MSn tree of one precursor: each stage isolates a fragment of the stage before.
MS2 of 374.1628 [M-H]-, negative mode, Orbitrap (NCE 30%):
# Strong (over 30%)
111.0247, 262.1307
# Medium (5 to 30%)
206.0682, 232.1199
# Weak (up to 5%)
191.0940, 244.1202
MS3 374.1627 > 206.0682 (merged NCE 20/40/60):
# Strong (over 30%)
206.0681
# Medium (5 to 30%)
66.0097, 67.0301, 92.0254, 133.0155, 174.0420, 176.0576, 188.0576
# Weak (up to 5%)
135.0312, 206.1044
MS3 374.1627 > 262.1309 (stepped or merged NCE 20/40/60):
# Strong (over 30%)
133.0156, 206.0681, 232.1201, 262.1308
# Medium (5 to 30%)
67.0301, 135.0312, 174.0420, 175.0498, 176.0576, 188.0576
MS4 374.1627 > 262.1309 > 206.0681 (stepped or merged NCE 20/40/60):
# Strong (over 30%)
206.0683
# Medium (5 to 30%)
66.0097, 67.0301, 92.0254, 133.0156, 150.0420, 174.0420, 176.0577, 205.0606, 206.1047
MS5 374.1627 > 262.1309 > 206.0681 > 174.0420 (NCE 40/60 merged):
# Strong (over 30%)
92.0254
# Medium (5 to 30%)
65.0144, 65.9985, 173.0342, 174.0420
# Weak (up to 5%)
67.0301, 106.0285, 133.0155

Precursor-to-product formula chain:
C18H21FN5O3- -(C10H13FO)-> C8H8N5O2-
C18H21FN5O3- -(C6H5FO)-> C12H16N5O2- -(C4H8)-> C8H8N5O2- -(CH4O)-> C7H4N5O-
Q: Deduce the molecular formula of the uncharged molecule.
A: C18H22FN5O3
Q: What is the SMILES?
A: CC(C)(C)n1ncc2c(=O)[nH]c(NCC(O)COc3ccc(F)cc3)nc21
